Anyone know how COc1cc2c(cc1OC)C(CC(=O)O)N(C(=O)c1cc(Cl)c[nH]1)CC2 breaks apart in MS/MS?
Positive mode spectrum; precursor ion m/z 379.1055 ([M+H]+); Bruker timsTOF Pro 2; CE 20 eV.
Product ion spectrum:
127.9895 2 = C5H3ClNO+
191.1070 4 = C12H15O2+
192.1024 48 = C11H14NO2+
208.1337 28 = C12H18NO2+
216.1022 41 = C13H14NO2+
217.0865 7 = C13H13O3+
234.1133 100 = C13H16NO3+
252.1237 37 = C13H18NO4+
260.0920 14 = C14H14NO4+
319.0846 38 = C16H16ClN2O3+
361.0950 34 = C18H18ClN2O4+
379.1043 2 = C18H20ClN2O5+
